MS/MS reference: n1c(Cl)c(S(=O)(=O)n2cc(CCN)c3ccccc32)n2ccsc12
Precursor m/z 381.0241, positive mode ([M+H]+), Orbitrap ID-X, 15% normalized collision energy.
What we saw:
130.0653; 3
142.0652; 4
158.9779; 14
159.0917; 100
160.0757; 15
223.0539; 43
